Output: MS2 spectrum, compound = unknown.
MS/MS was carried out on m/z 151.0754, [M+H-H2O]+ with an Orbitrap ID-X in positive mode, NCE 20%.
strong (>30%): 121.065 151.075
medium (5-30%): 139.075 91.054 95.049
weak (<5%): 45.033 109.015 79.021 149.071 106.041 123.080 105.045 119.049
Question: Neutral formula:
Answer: C9H12O3
Question: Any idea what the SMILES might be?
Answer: COc1ccc(CO)c(OC)c1
Question: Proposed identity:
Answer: 2,4-Dimethoxybenzyl alcohol
